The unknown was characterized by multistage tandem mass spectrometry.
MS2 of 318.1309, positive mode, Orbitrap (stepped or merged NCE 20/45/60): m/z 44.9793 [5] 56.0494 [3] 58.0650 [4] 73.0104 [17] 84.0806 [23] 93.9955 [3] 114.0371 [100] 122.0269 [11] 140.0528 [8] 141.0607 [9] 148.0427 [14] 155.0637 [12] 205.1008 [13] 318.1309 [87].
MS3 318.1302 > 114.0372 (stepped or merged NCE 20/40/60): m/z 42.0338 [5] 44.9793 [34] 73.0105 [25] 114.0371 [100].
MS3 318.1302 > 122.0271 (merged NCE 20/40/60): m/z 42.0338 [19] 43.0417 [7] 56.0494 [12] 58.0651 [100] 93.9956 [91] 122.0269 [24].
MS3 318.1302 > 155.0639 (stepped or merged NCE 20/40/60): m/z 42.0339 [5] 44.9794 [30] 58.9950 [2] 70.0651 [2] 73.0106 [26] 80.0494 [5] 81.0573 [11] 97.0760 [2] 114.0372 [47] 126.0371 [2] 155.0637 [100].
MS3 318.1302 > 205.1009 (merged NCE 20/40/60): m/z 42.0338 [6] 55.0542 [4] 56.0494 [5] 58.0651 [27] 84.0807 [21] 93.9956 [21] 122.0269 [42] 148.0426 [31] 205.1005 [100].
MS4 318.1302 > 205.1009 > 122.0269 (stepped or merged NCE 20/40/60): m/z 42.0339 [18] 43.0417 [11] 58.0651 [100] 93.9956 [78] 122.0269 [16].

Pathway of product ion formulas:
C13H24N3O2S2+ -(C8H16N2O2S)-> C5H8NS+
C13H24N3O2S2+ -(C10H16N2S)-> C3H8NO2S+
C13H24N3O2S2+ -(C6H13NO2S)-> C7H11N2S+
C13H24N3O2S2+ -(C5H7NS)-> C8H17N2O2S+ -(C5H9N)-> C3H8NO2S+
{"adduct": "[M+H]+", "formula": "C13H23N3O2S2", "smiles": "N(C)(C(C)c1sc(C)nc1C)S(=O)(=O)N1CCCCC1"}
